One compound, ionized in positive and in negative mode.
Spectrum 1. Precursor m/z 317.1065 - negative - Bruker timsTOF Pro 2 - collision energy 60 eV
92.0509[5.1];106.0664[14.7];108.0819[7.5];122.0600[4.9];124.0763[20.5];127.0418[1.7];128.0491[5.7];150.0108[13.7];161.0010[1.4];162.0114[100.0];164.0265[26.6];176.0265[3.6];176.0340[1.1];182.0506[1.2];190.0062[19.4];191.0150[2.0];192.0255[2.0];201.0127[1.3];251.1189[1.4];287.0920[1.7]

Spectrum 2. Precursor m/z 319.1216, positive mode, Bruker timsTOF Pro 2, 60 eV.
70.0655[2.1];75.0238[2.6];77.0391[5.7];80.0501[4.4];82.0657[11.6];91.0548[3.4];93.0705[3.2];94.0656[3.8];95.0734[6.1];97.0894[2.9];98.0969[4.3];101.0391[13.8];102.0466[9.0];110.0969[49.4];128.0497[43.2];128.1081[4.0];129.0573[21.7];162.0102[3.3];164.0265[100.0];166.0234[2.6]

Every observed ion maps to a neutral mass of 318.1138 from 317.1065 as [M-H]-, 318.1143 from 319.1216 as [M+H]+.
1. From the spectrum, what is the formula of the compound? C17H19ClN2O2
2. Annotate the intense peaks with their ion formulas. from the [M-H]- precursor, 190.0062 C10H5ClNO-, 164.0265 C9H7ClN-, 162.0114 C9H5ClN-, 124.0763 C7H10NO-, 106.0664 C7H8N-
3. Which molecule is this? rac-2-(6-chloro-1H-indol-3-yl)-1-[(1R,6S)-1-(hydroxymethyl)-2-azabicyclo[4.1.0]heptan-2-yl]ethan-1-one
4. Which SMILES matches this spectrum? O=C(Cc1c[nH]c2cc(Cl)ccc12)N1CCCC2CC21CO
